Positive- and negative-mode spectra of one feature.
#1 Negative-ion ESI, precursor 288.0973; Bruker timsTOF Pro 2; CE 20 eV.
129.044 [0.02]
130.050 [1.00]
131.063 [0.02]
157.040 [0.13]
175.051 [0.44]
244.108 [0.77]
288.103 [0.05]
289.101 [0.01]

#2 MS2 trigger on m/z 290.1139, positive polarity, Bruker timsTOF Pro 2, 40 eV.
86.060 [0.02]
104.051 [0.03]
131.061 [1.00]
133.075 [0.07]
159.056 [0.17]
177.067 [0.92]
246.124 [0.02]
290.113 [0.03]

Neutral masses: 289.1046 from 288.0973 as [M-H]-; 289.1066 from 290.1139 as [M+H]+.
- State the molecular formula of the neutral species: C14H15N3O4
- Main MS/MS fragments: from the [M+H]+ precursor, 159.056 C9H7N2O+; 133.075 C8H9N2+; 131.061 C8H7N2+
- In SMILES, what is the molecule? O=C(O)C1COCCN1C(=O)Cc1c[nH]c2ncccc12
- Compound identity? 4-(2-{1H-pyrrolo[2,3-b]pyridin-3-yl}acetyl)morpholine-3-carboxylic acid
